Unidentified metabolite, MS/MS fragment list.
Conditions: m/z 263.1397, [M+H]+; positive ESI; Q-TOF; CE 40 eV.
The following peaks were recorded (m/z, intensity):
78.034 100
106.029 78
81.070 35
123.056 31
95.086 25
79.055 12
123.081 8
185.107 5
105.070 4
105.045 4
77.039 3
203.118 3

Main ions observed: 106.029 C6H4NO+, 81.070 C6H9+, 78.034 C5H4N+
Can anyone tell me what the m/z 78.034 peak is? C5H4N+
Anyone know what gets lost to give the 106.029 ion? C8H15NO2
Chemical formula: C14H18N2O3
Calculate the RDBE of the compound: 7
Moieties: carboxylic acid; amide; pyridine
SMILES: O=C(O)CC1(NC(=O)c2ccccn2)CCCCC1
Known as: 2-[1-(pyridine-2-amido)cyclohexyl]acetic acid
